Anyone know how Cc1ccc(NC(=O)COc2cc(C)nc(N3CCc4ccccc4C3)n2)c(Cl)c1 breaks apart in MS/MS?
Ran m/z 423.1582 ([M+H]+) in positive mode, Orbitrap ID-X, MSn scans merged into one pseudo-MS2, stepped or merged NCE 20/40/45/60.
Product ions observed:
large, 30-100%: 138.066 242.129. medium, 5-30%: 55.029 84.044 96.044 109.040 115.054 117.070 142.065 160.076 224.118 225.102 282.124 423.159. small, 0-5%: 132.081 183.092.
